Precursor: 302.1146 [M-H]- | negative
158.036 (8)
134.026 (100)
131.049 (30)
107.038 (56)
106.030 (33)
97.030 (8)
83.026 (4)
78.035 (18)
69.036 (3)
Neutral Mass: 303.1219
Candidate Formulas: C15H17N3O4 (-0.1 ppm), C11H21F3NO3P (+2.5 ppm), C10H18ClN7O2 (+2.7 ppm), C13H22NO5P (-5.6 ppm), C8H22FN5O2S2 (+6.5 ppm); 36 CHNOPSFCl formulas within 10 ppm
Formula: C15H17N3O4
Groups: amide, alcohol, benzene ring
Smiles: c1cc(OCc2noc(C)n2)ccc1NC(=O)C1(O)CCC1
Instrument: Bruker timsTOF Pro 2
Collision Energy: 60 eV
Ccs: 190.8
